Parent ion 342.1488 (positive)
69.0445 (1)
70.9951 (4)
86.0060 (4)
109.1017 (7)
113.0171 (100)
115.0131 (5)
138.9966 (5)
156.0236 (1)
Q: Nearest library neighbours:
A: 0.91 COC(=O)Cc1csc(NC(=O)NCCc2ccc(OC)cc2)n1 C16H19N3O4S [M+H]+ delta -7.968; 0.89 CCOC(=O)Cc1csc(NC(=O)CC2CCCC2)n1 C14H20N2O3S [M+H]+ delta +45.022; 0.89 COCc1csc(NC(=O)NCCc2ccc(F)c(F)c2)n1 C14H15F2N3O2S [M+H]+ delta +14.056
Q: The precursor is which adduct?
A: [M+H]+
Q: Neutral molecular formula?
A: C15H23N3O4S
Q: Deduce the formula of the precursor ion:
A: C15H24N3O4S+
Q: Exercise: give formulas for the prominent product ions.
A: 138.9966 C5H3N2OS+, 113.0171 C4H5N2S+, 109.1017 C8H13+, 86.0060 C3H4NS+
Q: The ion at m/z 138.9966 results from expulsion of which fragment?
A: C10H21NO3
Q: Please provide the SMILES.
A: COCc1csc(NC(=O)NC(C)C2CC(C(=O)O)C2(C)C)n1
Q: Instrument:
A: Bruker timsTOF Pro 2
Q: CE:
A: 40 eV
Q: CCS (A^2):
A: 181.6
